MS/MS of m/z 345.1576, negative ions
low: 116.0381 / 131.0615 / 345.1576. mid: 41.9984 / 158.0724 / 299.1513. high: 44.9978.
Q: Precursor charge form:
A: [M+HCOO]-
Q: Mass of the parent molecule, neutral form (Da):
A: 300.1586
Q: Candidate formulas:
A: C16H20N4O2 (+2.6 ppm), C15H25ClN2O2 (-3.5 ppm), C13H24ClF3N2 (+4.6 ppm); 12 CHNOPSFCl formulas within 5 ppm
Q: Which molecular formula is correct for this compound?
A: C16H20N4O2
Q: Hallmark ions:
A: 41.9984 = cyanate
Q: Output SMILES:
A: Cn1cc(-c2cncc(C(=O)NC3CCC(O)CC3)c2)cn1
Q: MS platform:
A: Orbitrap ID-X, MSn scans merged into one pseudo-MS2
Q: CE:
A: NCE 15/20/40/60 merged
